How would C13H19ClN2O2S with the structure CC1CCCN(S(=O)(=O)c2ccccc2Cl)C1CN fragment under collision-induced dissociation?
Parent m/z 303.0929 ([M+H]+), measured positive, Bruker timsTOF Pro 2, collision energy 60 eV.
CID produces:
+++ (> 30 %):
111.000
++ (5–30 %):
74.016, 75.024, 82.066, 98.098, 139.007
+ (≤ 5 %):
96.082
